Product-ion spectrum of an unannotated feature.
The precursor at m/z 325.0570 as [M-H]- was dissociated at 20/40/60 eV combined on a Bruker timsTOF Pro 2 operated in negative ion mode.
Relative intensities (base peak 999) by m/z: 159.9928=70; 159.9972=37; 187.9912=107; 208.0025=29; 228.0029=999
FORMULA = C15H13ClF2N2O2
SMILES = O=C(COc1cc(C(F)F)nc2ccc(Cl)cc12)NC1CC1
